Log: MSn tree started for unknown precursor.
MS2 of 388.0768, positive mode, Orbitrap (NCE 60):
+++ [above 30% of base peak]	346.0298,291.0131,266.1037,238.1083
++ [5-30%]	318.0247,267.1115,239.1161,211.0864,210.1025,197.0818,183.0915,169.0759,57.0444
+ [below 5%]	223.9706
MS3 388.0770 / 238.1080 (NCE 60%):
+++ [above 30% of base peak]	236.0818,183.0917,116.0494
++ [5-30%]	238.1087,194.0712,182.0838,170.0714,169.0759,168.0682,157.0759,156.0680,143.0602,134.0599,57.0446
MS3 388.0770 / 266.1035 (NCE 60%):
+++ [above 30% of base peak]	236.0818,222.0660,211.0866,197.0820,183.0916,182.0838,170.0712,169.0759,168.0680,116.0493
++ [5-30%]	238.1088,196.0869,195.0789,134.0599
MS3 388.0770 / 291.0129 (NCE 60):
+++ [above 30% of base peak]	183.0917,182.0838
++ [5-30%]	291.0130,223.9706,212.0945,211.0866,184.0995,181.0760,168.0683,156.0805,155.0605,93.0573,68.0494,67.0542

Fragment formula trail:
C17H19BrN5O+, minus C4H7BrO gives C13H12N5+
C17H19BrN5O+, minus C3H7Br gives C14H12N5O+
adduct	[M+H]+
formula	C17H18BrN5O
smiles	Cc1nc(-c2cn3c(n2)-c2ccc(Br)cc2OCC3)n(C(C)C)n1
